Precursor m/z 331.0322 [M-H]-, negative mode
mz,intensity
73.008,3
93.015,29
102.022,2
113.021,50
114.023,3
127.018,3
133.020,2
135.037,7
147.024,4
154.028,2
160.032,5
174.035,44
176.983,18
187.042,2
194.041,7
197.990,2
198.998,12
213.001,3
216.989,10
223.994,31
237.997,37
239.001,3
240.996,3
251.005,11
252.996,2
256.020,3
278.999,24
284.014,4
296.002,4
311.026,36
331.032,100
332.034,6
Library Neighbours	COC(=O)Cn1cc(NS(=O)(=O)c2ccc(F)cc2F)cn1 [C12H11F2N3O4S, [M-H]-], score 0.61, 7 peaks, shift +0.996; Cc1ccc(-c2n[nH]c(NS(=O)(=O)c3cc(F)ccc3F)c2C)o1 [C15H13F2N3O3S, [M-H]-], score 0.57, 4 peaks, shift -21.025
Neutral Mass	332.0391
Candidate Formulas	C11H10F2N4O4S (+1.2 ppm), C9H7F3N8OS (-6.3 ppm), C18H14Cl2O2 (+7.2 ppm); 112 CHNOPSFCl formulas within 10 ppm
Formula	C11H10F2N4O4S
Fragments	311.026 C11H8FN4O4S-; 278.999 C10H4FN4O3S-; 223.994 C8H3FN3O2S-; 113.021 C6H3F2-; 93.015 C6H2F-
Name	methyl 2-[3-(2,4-difluorobenzenesulfonamido)-1H-1,2,4-triazol-1-yl]acetate
Smiles	COC(=O)Cn1cnc(NS(=O)(=O)c2ccc(F)cc2F)n1
Instrument	Bruker timsTOF Pro 2
Collision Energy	20/40/60 eV combined
Ccs	167.7
